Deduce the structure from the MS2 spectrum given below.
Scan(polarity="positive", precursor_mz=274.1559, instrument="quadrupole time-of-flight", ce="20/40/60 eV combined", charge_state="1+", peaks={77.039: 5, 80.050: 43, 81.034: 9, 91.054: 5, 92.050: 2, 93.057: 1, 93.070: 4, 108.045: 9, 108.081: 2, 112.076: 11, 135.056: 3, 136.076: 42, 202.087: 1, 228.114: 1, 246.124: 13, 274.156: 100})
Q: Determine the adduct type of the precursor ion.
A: [M+H]+
Q: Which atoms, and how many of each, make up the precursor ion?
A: C15H20N3O2+
Q: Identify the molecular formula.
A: C15H19N3O2
Q: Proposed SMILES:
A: CCOc1cccc(Cn2cnc(C(C)C)cc2=O)n1
Q: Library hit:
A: 3-[(6-ethoxypyridin-2-yl)methyl]-6-(propan-2-yl)-3,4-dihydropyrimidin-4-one
